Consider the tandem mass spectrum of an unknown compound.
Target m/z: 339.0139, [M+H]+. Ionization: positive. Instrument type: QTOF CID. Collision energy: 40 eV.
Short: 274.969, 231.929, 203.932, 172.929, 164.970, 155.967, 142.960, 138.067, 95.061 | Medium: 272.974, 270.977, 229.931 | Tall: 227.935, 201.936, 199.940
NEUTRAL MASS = 338.0063
PRECURSOR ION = C13H12ClN4OS2+
FRAGMENTS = 270.977 C10H8ClN2OS2+, 227.935 C8H3ClNOS2+, 199.940 C7H3ClNS2+, 95.061 C5H7N2+
FORMULA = C13H11ClN4OS2
RDBE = 10
GROUPS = amide; thiophene; pyrazole; thiazole; aryl chloride
SMILES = O=C(NCCn1cccn1)c1cnc(-c2ccc(Cl)s2)s1
